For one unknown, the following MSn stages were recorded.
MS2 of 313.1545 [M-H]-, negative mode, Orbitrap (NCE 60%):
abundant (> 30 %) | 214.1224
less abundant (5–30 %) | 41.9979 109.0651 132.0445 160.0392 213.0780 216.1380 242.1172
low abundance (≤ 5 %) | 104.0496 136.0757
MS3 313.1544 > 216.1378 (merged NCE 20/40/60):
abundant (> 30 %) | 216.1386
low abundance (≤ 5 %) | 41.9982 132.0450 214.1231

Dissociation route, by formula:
C18H21N2O3- -(C4H3NO2)-> C14H18NO-
Formula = C18H22N2O3
Smiles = N#CCCN(Cc1ccccc1)C(=O)C1CCCCC1C(=O)O
